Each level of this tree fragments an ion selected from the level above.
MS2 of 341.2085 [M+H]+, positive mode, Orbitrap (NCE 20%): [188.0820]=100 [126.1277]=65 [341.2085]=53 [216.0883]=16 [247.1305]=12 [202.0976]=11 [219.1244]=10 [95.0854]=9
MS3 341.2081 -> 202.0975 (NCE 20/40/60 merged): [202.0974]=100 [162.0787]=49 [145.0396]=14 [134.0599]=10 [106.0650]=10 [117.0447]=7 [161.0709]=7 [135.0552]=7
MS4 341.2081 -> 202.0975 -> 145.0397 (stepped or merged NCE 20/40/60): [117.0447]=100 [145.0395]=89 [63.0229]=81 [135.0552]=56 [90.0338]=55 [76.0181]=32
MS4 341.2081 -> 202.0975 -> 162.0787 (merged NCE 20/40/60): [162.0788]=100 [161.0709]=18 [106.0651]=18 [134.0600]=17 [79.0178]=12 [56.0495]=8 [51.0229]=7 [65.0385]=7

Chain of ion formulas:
C18H25N6O+ -(C7H13N3)-> C11H12N3O+ -(C3H7N)-> C8H5N2O+
C18H25N6O+ -(C7H13N3)-> C11H12N3O+ -(C2H2N)-> C9H10N2O+
What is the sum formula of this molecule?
C18H24N6O
Which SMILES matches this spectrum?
CN1CCN(C(=O)c2cncc(-n3ccnn3)c2)C2(CCCCC2)C1
